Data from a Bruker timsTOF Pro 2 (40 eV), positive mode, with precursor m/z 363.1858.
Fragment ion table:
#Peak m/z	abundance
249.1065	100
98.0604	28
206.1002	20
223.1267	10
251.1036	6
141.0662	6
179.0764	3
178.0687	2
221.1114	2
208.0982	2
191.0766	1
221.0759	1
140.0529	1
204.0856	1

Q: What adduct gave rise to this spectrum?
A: [M+H]+
Q: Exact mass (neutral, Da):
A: 362.1776
Q: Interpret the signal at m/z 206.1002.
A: C12H16NS+
Q: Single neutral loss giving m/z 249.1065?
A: C5H10N2O
Q: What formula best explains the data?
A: C18H26N4O2S
Q: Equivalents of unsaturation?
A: 8
Q: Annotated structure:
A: CN1CC(NC(=O)N2CCC(c3nc4c(s3)CCCC4)CC2)CC1=O
